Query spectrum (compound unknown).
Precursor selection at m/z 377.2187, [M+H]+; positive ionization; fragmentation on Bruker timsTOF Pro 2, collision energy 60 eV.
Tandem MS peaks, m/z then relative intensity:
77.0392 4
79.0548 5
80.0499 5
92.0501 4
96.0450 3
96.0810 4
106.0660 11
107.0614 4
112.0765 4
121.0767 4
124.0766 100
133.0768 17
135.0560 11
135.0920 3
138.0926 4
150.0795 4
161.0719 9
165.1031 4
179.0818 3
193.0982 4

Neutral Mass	376.2111
Precursor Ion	C19H29N4O4+
Formula	C19H28N4O4
Groups	amide, methoxy, pyrazole
Smiles	CCc1nc(C)c(CNC(=O)c2c3c(nn2CCOC)C(C)OC(C)C3)o1
